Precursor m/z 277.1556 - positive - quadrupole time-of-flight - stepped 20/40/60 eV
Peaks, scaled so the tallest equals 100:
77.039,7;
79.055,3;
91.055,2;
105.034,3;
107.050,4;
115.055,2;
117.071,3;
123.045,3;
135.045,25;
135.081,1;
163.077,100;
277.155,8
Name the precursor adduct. [M+H]+. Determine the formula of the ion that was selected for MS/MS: C15H21N2O3+. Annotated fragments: 163.077 C10H11O2+; 135.045 C8H7O2+; 77.039 C6H5+. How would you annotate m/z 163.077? C10H11O2+. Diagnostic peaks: 91.055 = benzyl/tropylium; 77.039 = phenyl. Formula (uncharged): C15H20N2O3. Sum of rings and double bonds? 7. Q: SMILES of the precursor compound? C1CNC(=O)C(NCc2cccc3c2OCCCO3)C1.
